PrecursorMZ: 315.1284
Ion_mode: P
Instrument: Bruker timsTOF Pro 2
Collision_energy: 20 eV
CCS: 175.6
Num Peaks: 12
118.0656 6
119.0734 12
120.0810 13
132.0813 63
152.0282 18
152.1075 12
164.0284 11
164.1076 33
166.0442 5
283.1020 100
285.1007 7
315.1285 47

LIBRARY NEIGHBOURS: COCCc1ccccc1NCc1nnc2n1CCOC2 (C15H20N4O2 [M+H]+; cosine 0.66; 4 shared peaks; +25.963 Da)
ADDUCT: [M+H]+
FORMULA: C16H18N4OS
FRAGMENTS: 283.1020 C15H15N4S+, 164.1076 C10H14NO+, 152.0282 C6H6N3S+, 132.0813 C9H10N+, 120.0810 C8H10N+
GROUPS: methoxy, aniline nitrogen, benzene ring, thiophene
SMILES: COCCc1ccccc1NCc1nc(-c2cccs2)n[nH]1
